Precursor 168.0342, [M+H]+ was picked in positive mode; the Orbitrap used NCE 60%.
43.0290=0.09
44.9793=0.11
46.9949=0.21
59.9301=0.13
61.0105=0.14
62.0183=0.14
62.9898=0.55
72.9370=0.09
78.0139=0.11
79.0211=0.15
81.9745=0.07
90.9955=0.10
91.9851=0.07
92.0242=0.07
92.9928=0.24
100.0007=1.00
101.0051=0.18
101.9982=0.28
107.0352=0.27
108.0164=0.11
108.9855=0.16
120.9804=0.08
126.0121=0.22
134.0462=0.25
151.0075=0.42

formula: C5H5N5S
fragments: 151.0075 C5H3N4S+, 134.0462 C5H4N5+
rdbe: 6
class: Purines and purine derivatives
smiles: Nc1nc(S)c2[nH]cnc2n1
name: 6-Thioguanine
